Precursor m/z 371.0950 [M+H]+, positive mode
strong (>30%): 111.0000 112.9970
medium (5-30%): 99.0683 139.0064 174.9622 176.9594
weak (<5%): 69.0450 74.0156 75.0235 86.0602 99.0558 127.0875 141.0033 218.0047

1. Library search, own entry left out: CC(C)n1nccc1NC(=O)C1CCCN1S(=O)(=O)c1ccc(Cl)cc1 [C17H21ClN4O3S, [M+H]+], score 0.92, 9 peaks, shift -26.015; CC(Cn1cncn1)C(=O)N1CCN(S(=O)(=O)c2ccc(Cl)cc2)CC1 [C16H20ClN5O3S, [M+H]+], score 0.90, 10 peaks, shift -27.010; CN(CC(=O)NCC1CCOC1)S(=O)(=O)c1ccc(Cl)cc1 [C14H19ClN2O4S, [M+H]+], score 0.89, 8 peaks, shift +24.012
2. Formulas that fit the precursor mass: C15H19ClN4O3S (+2.9 ppm), C21H11FN4O2 (+3.0 ppm), C10H16F6N4O2S (-5.7 ppm), C15H22Cl2F2N2S (+7.7 ppm); 152 CHNOPSFCl formulas within 10 ppm
3. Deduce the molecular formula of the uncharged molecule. C15H19ClN4O3S
4. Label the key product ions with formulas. 174.9622 C6H4ClO2S+, 111.0000 C6H4Cl+, 99.0558 C4H7N2O+, 75.0235 C6H3+
5. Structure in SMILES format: CN(CC(=O)NCCCn1ccnc1)S(=O)(=O)c1ccc(Cl)cc1
6. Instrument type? Bruker timsTOF Pro 2
7. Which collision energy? 60 eV
8. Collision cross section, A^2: 180.2
